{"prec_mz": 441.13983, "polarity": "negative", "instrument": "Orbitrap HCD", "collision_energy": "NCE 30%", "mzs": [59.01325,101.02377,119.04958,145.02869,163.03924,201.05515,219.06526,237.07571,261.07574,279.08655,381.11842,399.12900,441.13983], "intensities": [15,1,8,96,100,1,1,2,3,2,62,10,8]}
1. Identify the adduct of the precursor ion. [M-H]-
2. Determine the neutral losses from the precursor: C2H2O (ketene) to 399.12900, C2H4O2 (acetic acid) to 381.11842
3. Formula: C20H26O11
4. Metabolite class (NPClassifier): Shikimates and Phenylpropanoids / Phenylpropanoids (C6-C3) / Cinnamic acids and derivatives
5. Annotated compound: Regaloside I
6. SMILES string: C1(O)C(CO)OC(OCC(COC(C)=O)OC(=O)C=Cc2ccc(O)cc2)C(O)C1O
7. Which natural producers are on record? Lilium auratum
